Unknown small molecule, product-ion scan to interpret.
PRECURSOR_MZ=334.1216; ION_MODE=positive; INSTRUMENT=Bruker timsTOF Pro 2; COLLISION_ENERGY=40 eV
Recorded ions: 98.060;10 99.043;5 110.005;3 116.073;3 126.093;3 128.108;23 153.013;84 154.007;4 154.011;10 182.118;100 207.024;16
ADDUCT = [M+H]+
NEUTRAL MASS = 333.1147
PRECURSOR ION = C16H20N3O3S+
FORMULA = C16H19N3O3S
SMILES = C1CCC2C1OCCN2C(=O)CCn1cnc2sccc2c1=O
